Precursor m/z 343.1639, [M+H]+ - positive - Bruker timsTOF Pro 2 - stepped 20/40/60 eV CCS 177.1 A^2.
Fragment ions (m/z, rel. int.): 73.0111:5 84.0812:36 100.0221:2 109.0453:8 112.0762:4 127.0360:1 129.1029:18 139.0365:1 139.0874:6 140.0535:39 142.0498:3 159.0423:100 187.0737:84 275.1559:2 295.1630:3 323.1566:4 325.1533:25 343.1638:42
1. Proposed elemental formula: C17H21F3N2O2
2. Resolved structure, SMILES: C(C)(C)(C(=O)NC1CCCCNC1=O)c1cccc(C(F)(F)F)c1
